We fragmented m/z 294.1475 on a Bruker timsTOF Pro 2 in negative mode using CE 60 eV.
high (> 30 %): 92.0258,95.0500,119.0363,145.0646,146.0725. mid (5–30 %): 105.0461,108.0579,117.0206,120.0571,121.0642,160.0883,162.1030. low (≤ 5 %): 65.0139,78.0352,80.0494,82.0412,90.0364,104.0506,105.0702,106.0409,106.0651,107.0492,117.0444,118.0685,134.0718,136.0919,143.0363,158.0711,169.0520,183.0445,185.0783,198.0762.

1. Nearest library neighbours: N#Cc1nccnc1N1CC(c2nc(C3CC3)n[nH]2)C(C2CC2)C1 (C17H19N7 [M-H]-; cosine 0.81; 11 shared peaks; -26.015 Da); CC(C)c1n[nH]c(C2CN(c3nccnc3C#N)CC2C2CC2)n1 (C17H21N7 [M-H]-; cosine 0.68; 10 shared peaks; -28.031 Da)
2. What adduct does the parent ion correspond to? [M-H]-
3. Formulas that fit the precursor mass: C12H26NO5P (-0.3 ppm), C15H17N7 (+0.8 ppm), C14H21F4NO (-3.9 ppm), C14H22ClN5 (-5.4 ppm); 21 CHNOPSFCl formulas within 10 ppm
4. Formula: C15H17N7
5. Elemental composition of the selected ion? C15H16N7-
6. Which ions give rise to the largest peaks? 160.0883 C9H10N3-, 146.0725 C8H8N3-, 145.0646 C8H7N3-, 119.0363 C5H3N4-, 117.0206 C5HN4-, 108.0579 C5H6N3-, 95.0500 C4H5N3-, 92.0258 C4H2N3-
7. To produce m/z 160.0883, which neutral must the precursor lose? C6H6N4
8. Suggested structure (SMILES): Cc1n[nH]c(C2CN(c3ccnc(C#N)n3)CC2C2CC2)n1
